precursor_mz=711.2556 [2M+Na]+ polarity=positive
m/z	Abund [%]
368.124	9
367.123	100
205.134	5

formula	C19H18F2N2O2
smiles	Cc1cc(F)ccc1-c1ccc(C(=O)N2CCC(C(N)=O)C2)cc1F
instrument	Bruker timsTOF Pro 2
collision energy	60 eV
ccs	266.2
